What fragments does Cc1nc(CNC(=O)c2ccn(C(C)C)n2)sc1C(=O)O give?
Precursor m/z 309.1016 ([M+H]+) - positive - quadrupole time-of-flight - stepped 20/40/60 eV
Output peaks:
m/z	Relative intensity
95.024	100
137.071	81
155.028	7
156.012	20
291.091	4
292.079	3
309.102	32
CCS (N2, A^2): 175.4
